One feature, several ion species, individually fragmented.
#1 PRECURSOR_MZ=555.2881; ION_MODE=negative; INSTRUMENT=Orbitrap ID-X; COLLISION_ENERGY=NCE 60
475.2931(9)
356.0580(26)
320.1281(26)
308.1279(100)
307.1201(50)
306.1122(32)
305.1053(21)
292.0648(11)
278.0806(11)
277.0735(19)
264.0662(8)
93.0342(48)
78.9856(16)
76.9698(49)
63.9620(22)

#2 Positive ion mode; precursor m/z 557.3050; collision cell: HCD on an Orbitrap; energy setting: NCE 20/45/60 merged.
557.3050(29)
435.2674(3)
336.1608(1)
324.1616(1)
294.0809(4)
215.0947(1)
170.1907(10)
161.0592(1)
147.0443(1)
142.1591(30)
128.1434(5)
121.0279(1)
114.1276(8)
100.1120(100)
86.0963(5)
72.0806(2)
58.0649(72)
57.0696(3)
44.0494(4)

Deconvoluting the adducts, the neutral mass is 556.2954 from 555.2881 as [M-H]-; 556.2977 from 557.3050 as [M+H]+.
Predicted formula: C31H44N2O5S. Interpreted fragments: from the [M+H]+ precursor, 170.1907 C11H24N+, 142.1591 C9H20N+, 114.1276 C7H16N+, 100.1120 C6H14N+, 86.0963 C5H12N+. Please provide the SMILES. O=S(C)(=O)Nc1ccc2oc(CCCC)c(C(=O)c3ccc(OCCCN(CCCC)CCCC)cc3)c2c1. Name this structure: Dronedarone.
